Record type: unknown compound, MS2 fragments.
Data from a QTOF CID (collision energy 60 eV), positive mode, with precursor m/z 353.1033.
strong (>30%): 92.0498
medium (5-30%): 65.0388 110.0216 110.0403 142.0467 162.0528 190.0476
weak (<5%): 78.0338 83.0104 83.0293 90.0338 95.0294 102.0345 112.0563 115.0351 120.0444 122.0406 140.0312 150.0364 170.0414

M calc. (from [M+H]+): 353.1033 - 1.0073 = 352.0960 Da
Mass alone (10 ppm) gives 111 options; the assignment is C16H12F4N4O, error +3.7 ppm, RDBE 11.
Fragments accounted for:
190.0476 C8H7F3NO+, loss of C8H6FN3
162.0528 C7H7F3N+, loss of C9H6FN3O
142.0467 C7H6F2N+, loss of C9H7F2N3O
92.0498 C6H6N+, loss of C10H7F4N3O
The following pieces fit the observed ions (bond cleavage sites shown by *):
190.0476 *Cc1cccnc1OCC(F)(F)F
92.0498 *Cc1cccnc1*
Annotation: Fc1ccc2c(NCc3cccnc3OCC(F)(F)F)ncnc2c1, C16H12F4N4O
